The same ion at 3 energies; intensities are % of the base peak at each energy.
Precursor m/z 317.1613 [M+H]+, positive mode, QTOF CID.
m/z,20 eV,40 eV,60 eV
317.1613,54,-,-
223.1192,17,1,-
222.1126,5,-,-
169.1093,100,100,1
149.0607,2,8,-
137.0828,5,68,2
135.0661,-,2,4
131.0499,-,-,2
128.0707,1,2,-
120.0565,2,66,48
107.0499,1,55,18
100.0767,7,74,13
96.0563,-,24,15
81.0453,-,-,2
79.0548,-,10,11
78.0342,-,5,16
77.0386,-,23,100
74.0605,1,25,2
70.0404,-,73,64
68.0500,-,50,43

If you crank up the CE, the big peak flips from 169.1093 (C7H13N4O+) to 77.0386 (C6H5+).
{"fragments": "223.1192 C10H15N4O2+; 169.1093 C7H13N4O+; 137.0828 C6H9N4+; 120.0565 C6H6N3+; 107.0499 C7H7O+; 100.0767 C5H10NO+; 96.0563 C4H6N3+; 79.0548 C6H7+", "formula": "C16H20N4O3", "smiles": "COC1CC(c2ncn[nH]2)N(C(=O)CCOc2ccccc2)C1"}
